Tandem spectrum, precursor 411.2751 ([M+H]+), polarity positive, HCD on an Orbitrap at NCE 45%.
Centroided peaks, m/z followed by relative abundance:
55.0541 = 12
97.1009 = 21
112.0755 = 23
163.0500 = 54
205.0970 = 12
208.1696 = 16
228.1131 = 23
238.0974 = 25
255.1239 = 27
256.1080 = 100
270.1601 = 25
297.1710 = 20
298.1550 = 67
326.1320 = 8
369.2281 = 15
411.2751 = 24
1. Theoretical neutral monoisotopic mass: 410.2682
2. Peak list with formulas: 298.1550 C17H20N3O2+; 256.1080 C14H14N3O2+; 255.1239 C14H15N4O+
3. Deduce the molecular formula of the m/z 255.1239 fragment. C14H15N4O+
4. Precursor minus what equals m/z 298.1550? C7H15N
5. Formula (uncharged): C24H34N4O2
6. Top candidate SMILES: CCCOc1nc2ccccc2nc1N1CCCC(C(=O)NC2CCCCC2C)C1
7. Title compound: N-(2-methylcyclohexyl)-1-(3-propoxyquinoxalin-2-yl)piperidine-3-carboxamide
